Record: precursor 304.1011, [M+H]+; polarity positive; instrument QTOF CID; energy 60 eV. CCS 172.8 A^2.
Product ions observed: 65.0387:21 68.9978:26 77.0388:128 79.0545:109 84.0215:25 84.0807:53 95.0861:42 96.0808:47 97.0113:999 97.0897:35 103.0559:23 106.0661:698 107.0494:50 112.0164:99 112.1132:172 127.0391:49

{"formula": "C16H17NO3S", "smiles": "O=C(O)CCc1ccc(NC(=O)CCc2cccs2)cc1"}
